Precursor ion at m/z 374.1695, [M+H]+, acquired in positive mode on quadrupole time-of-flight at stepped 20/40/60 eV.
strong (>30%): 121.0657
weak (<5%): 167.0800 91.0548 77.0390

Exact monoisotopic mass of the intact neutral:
373.1613
Formulas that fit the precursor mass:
C12H20FN9O4 (0.0 ppm), C17H22F3N3O3 (+2.4 ppm), C23H23N3S (+2.6 ppm), C15H24F5N3S (+3.0 ppm), C15H19N9O3 (+3.0 ppm); 74 CHNOPSFCl formulas within 10 ppm
Determine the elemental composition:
C17H22F3N3O3
Compound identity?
N-[(4-methoxyphenyl)methyl]-N-methyl-2-[3-oxo-4-(2,2,2-trifluoroethyl)piperazin-1-yl]acetamide
Structure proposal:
c1cc(OC)ccc1CN(C)C(=O)CN1CCN(CC(F)(F)F)C(=O)C1
